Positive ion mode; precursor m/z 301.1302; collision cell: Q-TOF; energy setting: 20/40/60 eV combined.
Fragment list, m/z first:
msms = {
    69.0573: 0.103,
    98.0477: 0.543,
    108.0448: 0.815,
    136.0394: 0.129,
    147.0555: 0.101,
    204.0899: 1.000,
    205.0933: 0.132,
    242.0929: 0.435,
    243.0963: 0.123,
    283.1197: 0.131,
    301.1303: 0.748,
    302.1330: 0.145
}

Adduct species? [M+H]+
What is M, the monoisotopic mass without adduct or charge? 300.1222
Deduce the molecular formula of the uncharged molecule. C15H16N4O3
Loss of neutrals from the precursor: H2O (water) to 283.1197
Resolved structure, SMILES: Cc1nnc(COc2ccc(NC(=O)C(C)(C)C#N)cc2)o1
